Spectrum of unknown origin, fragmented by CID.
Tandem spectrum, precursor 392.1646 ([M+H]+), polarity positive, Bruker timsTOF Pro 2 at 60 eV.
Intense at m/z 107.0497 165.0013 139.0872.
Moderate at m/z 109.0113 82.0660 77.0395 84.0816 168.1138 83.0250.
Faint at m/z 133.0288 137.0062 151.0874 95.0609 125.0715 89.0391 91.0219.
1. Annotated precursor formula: C19H26N3O4S+
2. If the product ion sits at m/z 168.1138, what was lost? C11H12O3S
3. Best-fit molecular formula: C19H25N3O4S
4. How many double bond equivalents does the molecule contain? 9
5. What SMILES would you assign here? Cc1noc(C2CCCN(C(=O)Cc3ccc(S(=O)(=O)C(C)C)cc3)C2)n1
